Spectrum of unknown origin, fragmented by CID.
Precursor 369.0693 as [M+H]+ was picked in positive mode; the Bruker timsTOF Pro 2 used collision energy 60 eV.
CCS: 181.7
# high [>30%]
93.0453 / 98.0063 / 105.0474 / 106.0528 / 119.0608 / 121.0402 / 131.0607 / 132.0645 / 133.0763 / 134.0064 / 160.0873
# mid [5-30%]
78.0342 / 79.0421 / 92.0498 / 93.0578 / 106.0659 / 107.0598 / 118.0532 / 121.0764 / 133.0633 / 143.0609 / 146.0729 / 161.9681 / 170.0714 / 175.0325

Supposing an [M+H]+ ion, M works out to 369.0693 - 1.0073 = 368.0620 Da.
Elemental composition C14H16N4O4S2 (+2.0 ppm, RDBE 9), picked from 175 formulas within 10 ppm.
Can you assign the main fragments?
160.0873 C9H10N3+, loss of C5H7NO4S2
133.0763 C8H9N2+, loss of C6H8N2O4S2
119.0608 C7H7N2+, loss of C7H10N2O4S2
98.0063 C4H4NS+, loss of C10H13N3O4S
93.0453 C5H5N2+, loss of C9H12N2O4S2
Matched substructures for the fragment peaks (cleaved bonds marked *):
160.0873 *c1cccc(N2CCN(*)CC2)n1
98.0063 *c1csc(C)n1
Everything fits 6-{4-[(2-methyl-1,3-thiazol-4-yl)sulfonyl]piperazin-1-yl}pyridine-2-carboxylic acid, C14H16N4O4S2, SMILES S(=O)(=O)(c1csc(C)n1)N1CCN(c2cccc(C(=O)O)n2)CC1.
